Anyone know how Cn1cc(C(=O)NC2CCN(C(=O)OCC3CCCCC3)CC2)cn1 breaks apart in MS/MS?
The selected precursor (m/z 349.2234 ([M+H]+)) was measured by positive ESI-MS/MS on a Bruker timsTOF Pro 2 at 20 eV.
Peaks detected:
MAJOR (over 30%): 109.040; 127.087; 253.130; 235.120 | MODERATE (5 to 30%): 209.140; 349.224; 97.102; 192.114 | MINOR (up to 5%): 84.082; 128.071
Collision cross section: 188.2
